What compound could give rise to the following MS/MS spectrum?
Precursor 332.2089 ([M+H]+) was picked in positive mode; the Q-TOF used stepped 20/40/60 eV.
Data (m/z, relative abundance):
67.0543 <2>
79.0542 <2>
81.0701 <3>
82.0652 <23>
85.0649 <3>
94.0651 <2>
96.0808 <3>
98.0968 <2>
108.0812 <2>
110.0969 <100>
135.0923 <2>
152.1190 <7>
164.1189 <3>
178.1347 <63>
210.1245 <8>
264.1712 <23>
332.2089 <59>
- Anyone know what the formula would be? C17H25N5O2
- Molecular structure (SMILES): o1nc(CN2CCCCC2Cn2cccn2)nc1C1CCOCC1
